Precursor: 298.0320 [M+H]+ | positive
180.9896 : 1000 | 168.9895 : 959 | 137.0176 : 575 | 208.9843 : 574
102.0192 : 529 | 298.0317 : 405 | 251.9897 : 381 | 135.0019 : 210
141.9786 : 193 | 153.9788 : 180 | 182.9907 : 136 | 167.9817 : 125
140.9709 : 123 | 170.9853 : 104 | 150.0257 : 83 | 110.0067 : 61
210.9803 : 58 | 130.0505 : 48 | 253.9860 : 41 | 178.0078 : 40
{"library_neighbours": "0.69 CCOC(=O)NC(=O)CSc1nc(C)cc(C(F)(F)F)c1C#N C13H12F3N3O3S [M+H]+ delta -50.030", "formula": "C11H11N3O3S2", "precursor_ion": "C11H12N3O3S2+", "fragments": "208.9843 C8H5N2OS2+; 180.9896 C7H5N2S2+; 168.9895 C6H5N2S2+; 137.0176 C6H5N2S+; 102.0192 C3H4NO3+", "smiles": "CCOC(=O)NC(=O)CSc1ncnc2ccsc12", "instrument": "Bruker timsTOF Pro 2", "collision_energy": "20/40/60 eV combined", "ccs": "167.6"}
